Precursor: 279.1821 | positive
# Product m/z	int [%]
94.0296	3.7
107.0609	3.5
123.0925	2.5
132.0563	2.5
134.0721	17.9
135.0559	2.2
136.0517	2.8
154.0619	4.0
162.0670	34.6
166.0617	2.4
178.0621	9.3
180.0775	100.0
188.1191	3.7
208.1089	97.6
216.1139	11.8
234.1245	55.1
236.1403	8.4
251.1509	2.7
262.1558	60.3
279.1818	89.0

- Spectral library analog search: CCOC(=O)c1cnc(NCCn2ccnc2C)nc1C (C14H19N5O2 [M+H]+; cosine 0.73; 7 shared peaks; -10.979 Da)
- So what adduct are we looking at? [M+H]+
- Mass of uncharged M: 278.1743
- Composition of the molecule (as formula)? C14H22N4O2
- Molecular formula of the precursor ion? C14H23N4O2+
- Fragment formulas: 262.1558 C14H20N3O2+; 234.1245 C12H16N3O2+; 208.1089 C10H14N3O2+; 180.0775 C8H10N3O2+; 162.0670 C8H8N3O+
- What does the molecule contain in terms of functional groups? ester, secondary amine, piperazine, pyrimidine
- Deduced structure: CCOC(=O)c1cnc(N2CCNC(C)(C)C2)nc1C
- Instrument: Bruker timsTOF Pro 2
- CE: 20/40/60 eV combined
- CCS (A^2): 172.5
